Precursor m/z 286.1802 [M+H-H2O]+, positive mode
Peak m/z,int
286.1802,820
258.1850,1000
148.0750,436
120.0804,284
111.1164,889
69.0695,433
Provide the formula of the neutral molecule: C18H25NO3. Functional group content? carboxylic acid, amide, benzene ring. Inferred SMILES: Cc1ccc(NC(=O)C2CCC(C)(C(=O)O)C2(C)C)cc1C. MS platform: Orbitrap ID-X. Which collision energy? merged NCE 20/30/60.
